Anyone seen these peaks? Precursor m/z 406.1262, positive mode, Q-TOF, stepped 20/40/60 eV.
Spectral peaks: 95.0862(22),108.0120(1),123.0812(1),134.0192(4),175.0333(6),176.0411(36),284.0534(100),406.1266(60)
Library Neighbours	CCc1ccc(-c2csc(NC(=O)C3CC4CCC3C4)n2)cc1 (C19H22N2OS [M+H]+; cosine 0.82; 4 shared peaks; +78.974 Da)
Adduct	[M+H]+
Formula	C19H23N3O3S2
Fragments	176.0411 C9H8N2S+; 175.0333 C9H7N2S+; 95.0862 C7H11+
Groups	amide, sulfonamide, benzene ring, thiazole
Smiles	CN(C)S(=O)(=O)c1ccc(-c2csc(NC(=O)C3CC4CCC3C4)n2)cc1
